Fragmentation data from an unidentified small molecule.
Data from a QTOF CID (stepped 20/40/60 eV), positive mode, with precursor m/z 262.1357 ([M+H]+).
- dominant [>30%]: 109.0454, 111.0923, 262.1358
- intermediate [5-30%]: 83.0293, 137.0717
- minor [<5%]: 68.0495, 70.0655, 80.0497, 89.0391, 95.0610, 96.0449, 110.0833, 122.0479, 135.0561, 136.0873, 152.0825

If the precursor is [M+H]+, then M = 262.1357 - 1.0073 = 261.1284 Da.
Of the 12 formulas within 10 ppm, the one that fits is C14H16FN3O (+2.6 ppm, RDBE 8).
Here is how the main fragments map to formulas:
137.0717 C7H9N2O+, loss of C7H8FN
111.0923 C6H11N2+, loss of C8H6FNO
109.0454 C7H6F+, loss of C7H11N3O; fluorobenzyl
Assign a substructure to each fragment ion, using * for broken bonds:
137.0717 *C(=O)c1c(C)nn(C)c1C
111.0923 *c1c(C)nn(C)c1C
109.0454 *Cc1ccccc1F
All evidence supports C14H16FN3O with the connectivity Cc1nn(C)c(C)c1C(=O)NCc1ccccc1F.
